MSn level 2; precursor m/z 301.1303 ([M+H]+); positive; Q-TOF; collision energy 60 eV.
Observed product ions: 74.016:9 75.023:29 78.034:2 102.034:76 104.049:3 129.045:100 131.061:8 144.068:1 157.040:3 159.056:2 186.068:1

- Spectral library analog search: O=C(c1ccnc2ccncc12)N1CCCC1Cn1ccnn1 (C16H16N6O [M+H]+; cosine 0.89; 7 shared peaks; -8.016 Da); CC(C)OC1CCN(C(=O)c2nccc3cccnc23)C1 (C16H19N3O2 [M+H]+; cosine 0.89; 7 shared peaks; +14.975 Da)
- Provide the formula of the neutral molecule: C15H16N4O3
- Precursor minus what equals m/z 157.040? C6H12N2O2
- Give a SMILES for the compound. CNC(=O)C1CN(C(=O)c2ccnc3ccncc23)CCO1
- Name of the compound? N-methyl-4-(1,6-naphthyridine-4-carbonyl)morpholine-2-carboxamide
